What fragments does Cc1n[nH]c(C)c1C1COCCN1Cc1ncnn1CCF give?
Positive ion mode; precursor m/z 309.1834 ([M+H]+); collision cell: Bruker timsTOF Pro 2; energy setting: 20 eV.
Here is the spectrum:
masses <- c(109.077, 116.063, 171.105, 181.122, 194.130, 213.115, 309.183)
heights <- c(14, 6, 48, 43, 100, 19, 50)
